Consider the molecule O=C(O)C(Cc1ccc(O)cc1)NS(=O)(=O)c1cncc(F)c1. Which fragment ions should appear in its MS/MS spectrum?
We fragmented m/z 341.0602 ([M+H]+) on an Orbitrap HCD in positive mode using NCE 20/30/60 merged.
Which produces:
TALL: m/z 97.0319 / 107.0488 [C7H7O+] / 134.0596 [C8H8NO+] / 135.0674 [C8H9NO+] / 295.0546 [C13H12FN2O3S+]
MEDIUM: m/z 91.0539 [C7H7+] / 95.0488 [C6H7O+] / 106.0648 [C7H8N+] / 114.0346 / 119.0488 [C8H7O+] / 123.0436 / 129.0216 / 162.0017 [C5H5FNO2S+] / 165.0542 [C9H9O3+] / 177.0126 [C5H6FN2O2S+] / 341.0601 [C14H14FN2O5S+]
